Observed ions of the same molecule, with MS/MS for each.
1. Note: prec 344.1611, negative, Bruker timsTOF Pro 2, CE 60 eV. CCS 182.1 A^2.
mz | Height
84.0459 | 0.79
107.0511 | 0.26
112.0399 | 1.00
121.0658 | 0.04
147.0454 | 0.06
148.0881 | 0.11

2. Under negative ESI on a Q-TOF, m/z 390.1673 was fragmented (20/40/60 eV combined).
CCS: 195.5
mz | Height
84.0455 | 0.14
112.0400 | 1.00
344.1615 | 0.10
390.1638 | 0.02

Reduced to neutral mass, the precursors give 345.1684 from 344.1611 as [M-H]-; 345.1691 from 390.1673 as [M+HCOO]-.
{"formula": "C18H23N3O4", "fragments": "from the [M+HCOO]- precursor, 344.1615 C18H22N3O4-, 112.0400 C5H6NO2-, 84.0455 C4H6NO-", "smiles": "CNC(=O)C1CC(=O)N(C2CN(C(=O)COc3ccc(C)cc3)C2)C1"}
